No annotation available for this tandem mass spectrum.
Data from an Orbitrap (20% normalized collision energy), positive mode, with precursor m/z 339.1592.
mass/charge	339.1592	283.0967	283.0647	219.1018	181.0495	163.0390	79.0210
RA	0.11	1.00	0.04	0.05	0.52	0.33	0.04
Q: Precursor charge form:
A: [M+H]+
Q: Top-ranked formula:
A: C21H22O4
Q: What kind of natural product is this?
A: Shikimates and Phenylpropanoids; Flavonoids; Chalcones
Q: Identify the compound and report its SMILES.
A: COc1ccc(C(=O)C=Cc2ccc(O)cc2)c(O)c1CC=C(C)C
Q: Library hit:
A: 4-Hydroxyderricin
